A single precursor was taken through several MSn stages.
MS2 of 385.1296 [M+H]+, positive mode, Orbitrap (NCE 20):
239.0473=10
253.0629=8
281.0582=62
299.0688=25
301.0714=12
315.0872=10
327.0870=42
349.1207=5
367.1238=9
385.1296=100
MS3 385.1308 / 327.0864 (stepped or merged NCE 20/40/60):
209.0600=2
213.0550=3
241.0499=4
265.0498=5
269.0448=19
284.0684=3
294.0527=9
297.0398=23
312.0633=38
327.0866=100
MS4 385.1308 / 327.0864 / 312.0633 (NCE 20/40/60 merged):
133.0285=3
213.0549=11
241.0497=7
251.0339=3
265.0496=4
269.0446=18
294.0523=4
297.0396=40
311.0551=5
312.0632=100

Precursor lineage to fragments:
C21H21O7+, minus C3H6O gives C18H15O6+, minus CH3 gives C17H12O6+
Identify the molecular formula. C21H20O7. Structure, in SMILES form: c12c(O)c3c(c(OC)c1oc1cccc(OC)c1c2=O)OC1(C)CCCC3O1.
